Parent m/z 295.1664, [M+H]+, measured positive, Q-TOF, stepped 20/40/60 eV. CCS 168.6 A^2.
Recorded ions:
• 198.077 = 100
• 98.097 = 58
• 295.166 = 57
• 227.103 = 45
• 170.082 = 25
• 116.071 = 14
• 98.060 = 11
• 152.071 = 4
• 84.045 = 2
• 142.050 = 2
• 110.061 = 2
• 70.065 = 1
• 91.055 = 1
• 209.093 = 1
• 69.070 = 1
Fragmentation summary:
227.103 C10H15N2O4+, 198.077 C9H12NO4+, 170.082 C8H12NO3+, 116.071 C5H10NO2+, 98.097 C6H12N+
Which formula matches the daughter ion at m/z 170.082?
C8H12NO3+
Formula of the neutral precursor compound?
C15H22N2O4
Rings/DBs:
6
Which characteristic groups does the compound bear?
carboxylic acid, amide, lactam, pyrrolidine
Q: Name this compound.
1-(1-cyclopentyl-5-oxopyrrolidine-3-carbonyl)pyrrolidine-3-carboxylic acid
Structural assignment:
O=C(O)C1CCN(C(=O)C2CC(=O)N(C3CCCC3)C2)C1
